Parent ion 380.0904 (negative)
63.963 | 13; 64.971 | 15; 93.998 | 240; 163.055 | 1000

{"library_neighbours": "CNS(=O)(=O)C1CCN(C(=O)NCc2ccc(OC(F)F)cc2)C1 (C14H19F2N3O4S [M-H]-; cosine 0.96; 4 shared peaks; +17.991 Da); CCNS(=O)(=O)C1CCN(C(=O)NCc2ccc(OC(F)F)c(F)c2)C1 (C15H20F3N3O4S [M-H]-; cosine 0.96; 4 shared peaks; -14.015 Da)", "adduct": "[M-H]-", "candidate_formulas": "C14H18F3N3O4S (+1.7 ppm), C18H16N5O3P (-3.7 ppm), C11H20Cl2F3N5O2 (+8.0 ppm); 149 CHNOPSFCl formulas within 10 ppm", "formula": "C14H18F3N3O4S", "fragments": "163.055 C5H11N2O2S-, 93.998 CH4NO2S-", "groups": "sulfonamide; urea; benzene ring; pyrrolidine; trifluoromethyl", "smiles": "CNS(=O)(=O)C1CCN(C(=O)NCc2ccc(OC(F)(F)F)cc2)C1", "instrument": "Bruker timsTOF Pro 2", "collision_energy": "20/40/60 eV combined", "ccs": "182.5"}
